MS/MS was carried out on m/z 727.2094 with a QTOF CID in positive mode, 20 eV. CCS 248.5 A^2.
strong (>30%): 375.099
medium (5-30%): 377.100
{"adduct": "[2M+Na]+", "neutral_mass": "352.1093", "formula": "C16H20N2O5S"}
